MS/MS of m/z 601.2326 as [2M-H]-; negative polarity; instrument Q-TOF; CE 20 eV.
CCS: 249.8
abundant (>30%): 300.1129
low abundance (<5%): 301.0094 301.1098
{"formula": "C11H19N5O3S"}
